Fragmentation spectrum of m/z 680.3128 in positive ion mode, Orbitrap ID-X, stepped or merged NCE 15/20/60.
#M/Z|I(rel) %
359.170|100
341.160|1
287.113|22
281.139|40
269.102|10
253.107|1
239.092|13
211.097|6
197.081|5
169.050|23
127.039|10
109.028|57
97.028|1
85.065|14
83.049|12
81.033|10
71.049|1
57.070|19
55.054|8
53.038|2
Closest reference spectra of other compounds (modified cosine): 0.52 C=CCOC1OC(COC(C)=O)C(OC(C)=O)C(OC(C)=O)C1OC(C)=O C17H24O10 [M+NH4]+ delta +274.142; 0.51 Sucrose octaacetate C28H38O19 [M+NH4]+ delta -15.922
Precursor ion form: [M+NH4]+
Elemental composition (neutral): C30H46O16
Major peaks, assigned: 359.170 C17H27O8+; 287.113 C13H19O7+; 281.139 C15H21O5+; 169.050 C8H9O4+; 109.028 C6H5O2+
What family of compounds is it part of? Lipids and lipid-like molecules / Saccharolipids
Groups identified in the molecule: ester; alcohol; glycoside
Propose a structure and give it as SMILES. CC=C(C)C(=O)OC1C(OC2(COC(=O)CC(C)C)OC(COC(=O)C(C)C)C(OC(C)=O)C2O)OC(COC(C)=O)C(O)C1O
